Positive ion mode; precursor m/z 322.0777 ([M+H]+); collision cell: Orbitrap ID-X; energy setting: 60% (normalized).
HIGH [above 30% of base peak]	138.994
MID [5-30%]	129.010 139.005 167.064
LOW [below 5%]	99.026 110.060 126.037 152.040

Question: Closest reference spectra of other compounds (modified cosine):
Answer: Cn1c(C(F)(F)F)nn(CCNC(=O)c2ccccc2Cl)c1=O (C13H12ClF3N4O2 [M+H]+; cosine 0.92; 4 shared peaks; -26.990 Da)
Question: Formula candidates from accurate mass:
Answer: C12H19NO5S2 (-0.1 ppm), C15H16ClN3OS (+0.5 ppm), C11H17FN3O3PS (-2.5 ppm), C9H17F2NO7S (+3.3 ppm), C13H21ClNO2PS (-4.6 ppm); 34 CHNOPSFCl formulas within 5 ppm
Question: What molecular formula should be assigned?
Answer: C15H16ClN3OS
Question: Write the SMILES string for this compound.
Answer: Cc1nnc(C2CCCN(C(=O)c3ccc(Cl)cc3)C2)s1
